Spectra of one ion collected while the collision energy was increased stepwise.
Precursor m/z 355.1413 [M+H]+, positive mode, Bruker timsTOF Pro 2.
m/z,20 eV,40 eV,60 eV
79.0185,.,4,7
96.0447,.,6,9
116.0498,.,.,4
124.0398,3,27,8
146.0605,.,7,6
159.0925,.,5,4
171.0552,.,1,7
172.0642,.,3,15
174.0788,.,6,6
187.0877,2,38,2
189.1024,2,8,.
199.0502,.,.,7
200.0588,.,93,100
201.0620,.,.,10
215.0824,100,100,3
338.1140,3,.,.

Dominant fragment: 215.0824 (C12H11N2O2+) at low energy, 200.0588 (C11H8N2O2+) at high energy.
Question: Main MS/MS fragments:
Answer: 215.0824 C12H11N2O2+, 200.0588 C11H8N2O2+, 187.0877 C11H11N2O+, 172.0642 C10H8N2O+, 124.0398 C6H6NO2+
Question: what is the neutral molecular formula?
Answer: C18H18N4O4
Question: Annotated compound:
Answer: N-[(5-carbamoylfuran-2-yl)methyl]-3-(2-methoxyphenyl)-1-methyl-1H-pyrazole-4-carboxamide
Question: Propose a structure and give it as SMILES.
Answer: COc1ccccc1-c1nn(C)cc1C(=O)NCc1ccc(C(N)=O)o1
